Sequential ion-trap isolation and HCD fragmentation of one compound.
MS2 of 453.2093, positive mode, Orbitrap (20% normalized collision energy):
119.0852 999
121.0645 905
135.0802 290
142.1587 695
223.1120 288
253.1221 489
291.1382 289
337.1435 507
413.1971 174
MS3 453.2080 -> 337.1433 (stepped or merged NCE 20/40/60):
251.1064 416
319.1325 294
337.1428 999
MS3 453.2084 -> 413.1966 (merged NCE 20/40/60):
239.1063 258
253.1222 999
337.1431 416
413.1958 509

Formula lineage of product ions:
C24H31F2O6+ -(C3H10F2O2)-> C21H21O4+
C24H31F2O6+ -(F2H2)-> C24H29O6+
adduct: [M+H]+
formula: C24H30F2O6
name: Fluocinolone acetonide
smiles: CC1(C)OC2CC3C4CC(F)C5=CC(=O)C=CC5(C)C4(F)C(O)CC3(C)C2(C(=O)CO)O1
